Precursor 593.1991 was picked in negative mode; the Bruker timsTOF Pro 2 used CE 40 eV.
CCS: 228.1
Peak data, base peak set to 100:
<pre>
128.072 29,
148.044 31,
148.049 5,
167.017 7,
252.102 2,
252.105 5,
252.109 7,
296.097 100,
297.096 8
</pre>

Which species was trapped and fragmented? [2M-H]-. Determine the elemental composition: C14H19NO4S. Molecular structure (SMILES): O=C(O)C1CCCN(S(=O)(=O)CCc2ccccc2)C1.
